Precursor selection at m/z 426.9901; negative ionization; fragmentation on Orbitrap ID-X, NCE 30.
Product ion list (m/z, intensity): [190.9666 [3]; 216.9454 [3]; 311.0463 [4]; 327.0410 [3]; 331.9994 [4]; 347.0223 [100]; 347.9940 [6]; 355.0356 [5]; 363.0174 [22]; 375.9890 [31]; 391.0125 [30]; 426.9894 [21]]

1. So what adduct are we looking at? [M-H]-
2. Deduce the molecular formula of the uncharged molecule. C19H15Cl3O5
3. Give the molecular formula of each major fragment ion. 391.0125 C19H13Cl2O5-; 375.9890 C18H10Cl2O5-; 363.0174 C18H13Cl2O4-; 347.9940 C17H10Cl2O4-; 347.0223 C18H13Cl2O3-
4. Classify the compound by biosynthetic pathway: Polyketides / Aromatic polyketides / Depsidones
5. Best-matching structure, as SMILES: CC=C(C)c1c(Cl)c(O)c(C)c2c1Oc1c(Cl)c(O)c(Cl)c(C)c1C(=O)O2
6. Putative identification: Ustin
7. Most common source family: Trichocomaceae
